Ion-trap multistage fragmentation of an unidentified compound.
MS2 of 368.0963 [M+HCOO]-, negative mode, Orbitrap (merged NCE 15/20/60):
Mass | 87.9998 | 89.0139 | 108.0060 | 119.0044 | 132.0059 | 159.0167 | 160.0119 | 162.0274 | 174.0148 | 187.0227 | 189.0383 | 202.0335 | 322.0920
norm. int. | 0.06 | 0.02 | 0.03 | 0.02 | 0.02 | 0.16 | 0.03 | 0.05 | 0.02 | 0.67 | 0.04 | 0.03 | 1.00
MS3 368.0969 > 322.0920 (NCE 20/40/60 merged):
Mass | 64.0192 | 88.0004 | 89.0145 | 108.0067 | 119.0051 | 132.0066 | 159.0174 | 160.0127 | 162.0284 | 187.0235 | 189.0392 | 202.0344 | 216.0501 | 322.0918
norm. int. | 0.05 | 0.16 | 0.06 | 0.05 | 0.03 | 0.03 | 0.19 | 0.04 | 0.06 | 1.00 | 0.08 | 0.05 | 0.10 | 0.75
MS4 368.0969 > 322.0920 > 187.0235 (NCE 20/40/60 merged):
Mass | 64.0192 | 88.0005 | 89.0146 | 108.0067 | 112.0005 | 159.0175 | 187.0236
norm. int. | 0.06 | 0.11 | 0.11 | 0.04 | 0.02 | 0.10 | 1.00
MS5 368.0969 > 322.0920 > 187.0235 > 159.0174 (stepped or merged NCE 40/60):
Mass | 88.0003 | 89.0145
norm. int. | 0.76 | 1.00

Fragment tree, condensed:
C15H13F3N5O3- -(CH2O2)-> C14H11F3N5O- -(C8H9NO)-> C6H2F3N4- -(N2)-> C6H2F3N2-
Proposed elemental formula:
C14H12F3N5O
Assigned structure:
OC(CNc1ccc2nnc(C(F)(F)F)n2n1)c1ccccc1
